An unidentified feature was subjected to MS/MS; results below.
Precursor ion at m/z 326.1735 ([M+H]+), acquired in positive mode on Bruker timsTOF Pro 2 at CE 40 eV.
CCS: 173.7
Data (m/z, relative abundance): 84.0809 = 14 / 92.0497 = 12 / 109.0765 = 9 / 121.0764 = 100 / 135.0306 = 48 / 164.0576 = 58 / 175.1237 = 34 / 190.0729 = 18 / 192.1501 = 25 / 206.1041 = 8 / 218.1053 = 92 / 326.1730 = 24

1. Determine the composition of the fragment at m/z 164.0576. C6H6N5O+
2. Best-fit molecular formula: C16H19N7O
3. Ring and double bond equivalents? 11
4. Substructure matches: aniline nitrogen, pyridine, pyrrolidine, pyrazole, pyrimidine
5. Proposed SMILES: Cc1cccc(NCC2CCN(c3nc(=O)c4cn[nH]c4[nH]3)C2)n1
